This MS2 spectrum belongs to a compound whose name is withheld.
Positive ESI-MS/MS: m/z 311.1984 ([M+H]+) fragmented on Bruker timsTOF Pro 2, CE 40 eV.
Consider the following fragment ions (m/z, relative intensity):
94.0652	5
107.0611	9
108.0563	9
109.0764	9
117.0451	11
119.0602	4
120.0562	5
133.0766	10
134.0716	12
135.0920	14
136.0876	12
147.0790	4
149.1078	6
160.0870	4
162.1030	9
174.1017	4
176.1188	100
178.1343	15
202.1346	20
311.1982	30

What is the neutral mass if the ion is [M+H]+? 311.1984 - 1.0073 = 310.1911 Da.
Filtering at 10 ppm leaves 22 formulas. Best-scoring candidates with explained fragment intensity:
C17H22N6 +1.7 ppm, 100%
C14H23FN6O -2.0 ppm, 100%
C16H27ClN4 -4.2 ppm, 85%
C14H26N6S -9.2 ppm, 100%
Tie-break: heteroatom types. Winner C17H22N6 (+1.7 ppm, RDBE 10); runner-up C14H26N6S needs more element kinds.
Explained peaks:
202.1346 C12H16N3+, loss of C5H7N3
178.1343 C10H16N3+, loss of C7H7N3
176.1188 C10H14N3+, loss of C7H9N3
136.0876 C7H10N3+, loss of C10H13N3
135.0920 C8H11N2+, loss of C9H12N4
134.0716 C7H8N3+, loss of C10H15N3
117.0451 C7H5N2+, loss of C10H18N4
Here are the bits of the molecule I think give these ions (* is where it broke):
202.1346 *CCN(CC*)c1cc(C)nc(C2CC2)n1
135.0920 *c1cc(C)nc(C2CC2)n1
117.0451 *c1cc(*)nc(C2CC2)n1
Identity: 5-[4-(2-cyclopropyl-6-methylpyrimidin-4-yl)piperazin-1-yl]pyridin-2-amine, C17H22N6, structure Cc1cc(N2CCN(c3ccc(N)nc3)CC2)nc(C2CC2)n1.
